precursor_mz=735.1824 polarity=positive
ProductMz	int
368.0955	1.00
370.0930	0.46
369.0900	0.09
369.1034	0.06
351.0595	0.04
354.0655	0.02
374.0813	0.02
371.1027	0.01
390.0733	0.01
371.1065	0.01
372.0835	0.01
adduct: [2M+H]+
formula: C15H18ClN5O2S
instrument: Bruker timsTOF Pro 2
collision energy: 20 eV
ccs: 262.8
